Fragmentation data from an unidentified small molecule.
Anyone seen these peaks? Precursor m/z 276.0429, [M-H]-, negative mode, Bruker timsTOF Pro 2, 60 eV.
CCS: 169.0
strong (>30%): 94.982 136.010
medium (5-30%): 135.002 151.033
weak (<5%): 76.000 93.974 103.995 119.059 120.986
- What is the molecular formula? C10H10F3N3OS
- Structure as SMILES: Cc1nn(C)c2sc(C(=O)NCC(F)(F)F)cc12
